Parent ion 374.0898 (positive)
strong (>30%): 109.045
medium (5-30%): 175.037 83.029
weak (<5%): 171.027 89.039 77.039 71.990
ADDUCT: [M+H]+
CANDIDATE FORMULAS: C17H16N3O5P (-0.6 ppm), C14H14F3N5O2S (+1.3 ppm), C18H19Cl2F2NO (+3.6 ppm), C18H17Cl2N5 (-9.6 ppm); 135 CHNOPSFCl formulas within 10 ppm
FORMULA: C14H14F3N5O2S
FRAGMENTS: 175.037 C8H6F3O+
SMILES: O=C(CSc1nnnn1C1CC1)NCc1ccccc1OC(F)(F)F
INSTRUMENT: Bruker timsTOF Pro 2
COLLISION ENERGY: 60 eV
CCS: 178.8
